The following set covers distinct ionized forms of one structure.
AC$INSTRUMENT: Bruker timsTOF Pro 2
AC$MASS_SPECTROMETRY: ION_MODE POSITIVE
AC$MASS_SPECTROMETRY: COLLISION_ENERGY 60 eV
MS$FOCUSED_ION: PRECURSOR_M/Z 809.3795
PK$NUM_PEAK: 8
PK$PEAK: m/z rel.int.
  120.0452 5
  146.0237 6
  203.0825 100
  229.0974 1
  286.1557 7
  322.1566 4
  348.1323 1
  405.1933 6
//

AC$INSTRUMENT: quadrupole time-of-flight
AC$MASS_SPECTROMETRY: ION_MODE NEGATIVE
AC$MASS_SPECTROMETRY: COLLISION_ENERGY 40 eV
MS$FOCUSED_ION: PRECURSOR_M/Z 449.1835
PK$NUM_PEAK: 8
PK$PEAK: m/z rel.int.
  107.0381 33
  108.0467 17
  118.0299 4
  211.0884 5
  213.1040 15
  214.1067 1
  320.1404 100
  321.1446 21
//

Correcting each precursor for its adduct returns 404.1861 from 809.3795 as [2M+H]+, 404.1853 from 449.1835 as [M+HCOO]-.
{"formula": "C23H24N4O3", "fragments": "from the [2M+H]+ precursor, 405.1933 C23H25N4O3+; 286.1557 C16H20N3O2+; 203.0825 C11H11N2O2+; 146.0237 C8H4NO2+; 120.0452 C7H6NO+", "smiles": "C1CCCC(c2nc3ccccc3o2)N1C(=O)c1cccc(NC(=O)NC2CC2)c1"}
